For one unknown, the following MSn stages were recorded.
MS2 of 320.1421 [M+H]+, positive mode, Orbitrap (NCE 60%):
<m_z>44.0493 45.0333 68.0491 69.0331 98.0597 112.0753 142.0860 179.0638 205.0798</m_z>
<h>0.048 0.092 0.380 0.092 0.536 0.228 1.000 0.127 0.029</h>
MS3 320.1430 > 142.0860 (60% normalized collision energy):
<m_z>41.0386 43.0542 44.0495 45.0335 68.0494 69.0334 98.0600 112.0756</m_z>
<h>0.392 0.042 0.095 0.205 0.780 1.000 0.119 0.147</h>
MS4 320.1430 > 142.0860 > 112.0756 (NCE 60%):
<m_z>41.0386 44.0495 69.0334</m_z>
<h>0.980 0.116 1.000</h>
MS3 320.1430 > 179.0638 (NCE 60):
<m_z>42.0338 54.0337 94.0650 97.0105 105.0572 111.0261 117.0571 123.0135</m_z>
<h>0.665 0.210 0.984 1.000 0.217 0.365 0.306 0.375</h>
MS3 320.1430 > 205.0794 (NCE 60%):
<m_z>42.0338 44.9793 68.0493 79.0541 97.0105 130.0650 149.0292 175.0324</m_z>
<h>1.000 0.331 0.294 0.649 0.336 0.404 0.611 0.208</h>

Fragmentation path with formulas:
C16H22N3O2S+ -(C9H10N2S)-> C7H12NO2+ -(CH2O)-> C6H10NO+
C16H22N3O2S+ -(C7H11NO2)-> C9H11N2S+
C16H22N3O2S+ -(C5H9NO2)-> C11H13N2S+
formula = C16H21N3O2S
smiles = Cc1nn(CCNC(=O)C2CCOC2)c(C)c1-c1cccs1
